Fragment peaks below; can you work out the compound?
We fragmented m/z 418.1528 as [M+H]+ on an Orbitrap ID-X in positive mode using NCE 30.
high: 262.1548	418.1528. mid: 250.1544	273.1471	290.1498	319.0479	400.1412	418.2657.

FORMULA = C21H24ClN3O4
SMILES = CC1CCN(C(=O)c2cc(NC(=O)COc3ccc(Cl)cc3)c(=O)n(C)c2)CC1
